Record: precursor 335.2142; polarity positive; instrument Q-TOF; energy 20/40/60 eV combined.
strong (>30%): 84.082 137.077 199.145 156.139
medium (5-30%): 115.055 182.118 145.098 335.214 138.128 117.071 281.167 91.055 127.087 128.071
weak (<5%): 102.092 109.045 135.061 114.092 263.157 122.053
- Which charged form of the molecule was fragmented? [M+H]+
- Which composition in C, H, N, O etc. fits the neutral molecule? C19H27FN2O2
- Structure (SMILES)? Cc1cc(C(C)NC(=O)N2CCCC(OC3CCC3)C2)ccc1F
